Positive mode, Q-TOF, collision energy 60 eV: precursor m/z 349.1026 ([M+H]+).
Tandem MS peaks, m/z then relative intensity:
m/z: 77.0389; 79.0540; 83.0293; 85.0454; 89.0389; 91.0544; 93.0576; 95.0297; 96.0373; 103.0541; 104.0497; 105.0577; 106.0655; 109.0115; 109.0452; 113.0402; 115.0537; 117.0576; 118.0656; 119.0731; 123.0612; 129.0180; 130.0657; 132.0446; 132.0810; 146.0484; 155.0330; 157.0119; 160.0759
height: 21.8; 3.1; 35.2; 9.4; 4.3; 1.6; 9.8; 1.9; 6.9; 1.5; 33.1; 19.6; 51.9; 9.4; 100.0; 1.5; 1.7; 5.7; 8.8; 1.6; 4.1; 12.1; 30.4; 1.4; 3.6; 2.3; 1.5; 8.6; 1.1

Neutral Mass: 348.0944
Precursor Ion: C17H18FN2O3S+
Fragments: 109.0452 C7H6F+; 106.0655 C7H8N+; 104.0497 C7H6N+
Diagnostic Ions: 109.0452 = fluorobenzyl; 77.0389 = phenyl
Formula: C17H17FN2O3S
Rdbe: 10
Groups: lactam; sulfonamide; benzene ring; aryl fluoride
Smiles: Cc1cc(F)cc(S(=O)(=O)NC2CCN(c3ccccc3)C2=O)c1
